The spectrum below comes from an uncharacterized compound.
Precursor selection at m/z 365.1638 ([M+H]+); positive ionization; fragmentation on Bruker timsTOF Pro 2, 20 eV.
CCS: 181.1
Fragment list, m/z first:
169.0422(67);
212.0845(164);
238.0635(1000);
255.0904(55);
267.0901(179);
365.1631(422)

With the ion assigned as [M+H]+, the free molecule has mass 365.1638 - 1.0073 = 364.1565.
Formula: C19H25ClN2O3, +3.2 ppm, RDBE 8 (one of 79 candidates at 10 ppm).
My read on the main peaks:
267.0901 C13H16ClN2O2+, loss of C6H10O
255.0904 C12H16ClN2O2+, loss of C7H10O
238.0635 C12H13ClNO2+, loss of C7H13NO
212.0845 C11H15ClNO+, loss of C8H11NO2
169.0422 C9H10ClO+, loss of C10H16N2O2
Possible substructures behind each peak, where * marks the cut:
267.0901 *CNC(=O)N1CCOC(c2cccc(Cl)c2)C1C
255.0904 *NC(=O)N1CCOC(c2cccc(Cl)c2)C1C
238.0635 *C(=O)N1CCOC(c2cccc(Cl)c2)C1C
212.0845 *N1CCOC(c2cccc(Cl)c2)C1C
Match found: C19H25ClN2O3 / C=CC1OCCC1CNC(=O)N1CCOC(c2cccc(Cl)c2)C1C
